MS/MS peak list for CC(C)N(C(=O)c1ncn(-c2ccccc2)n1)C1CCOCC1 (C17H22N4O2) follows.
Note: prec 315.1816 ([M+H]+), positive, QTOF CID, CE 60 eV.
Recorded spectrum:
s, >30%: 172.0515 [C9H6N3O+]. m, 5-30%: 77.0394 [C6H5+], 117.0459. w, <5%: 90.0345, 92.0502 [C6H6N+], 144.0570 [C8H6N3+], 145.0409, 171.0675 [C9H7N4+], 190.0621 [C9H8N3O2+].
